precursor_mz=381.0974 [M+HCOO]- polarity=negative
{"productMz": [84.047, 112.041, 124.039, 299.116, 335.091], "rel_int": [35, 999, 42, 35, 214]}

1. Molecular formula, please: C15H17ClN4O3
2. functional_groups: amide; lactam; pyridine; aryl chloride
3. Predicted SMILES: CNC(=O)C1CC(=O)N(C2CN(C(=O)c3cncc(Cl)c3)C2)C1
4. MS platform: Bruker timsTOF Pro 2
5. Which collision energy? 20 eV
6. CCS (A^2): 186.9
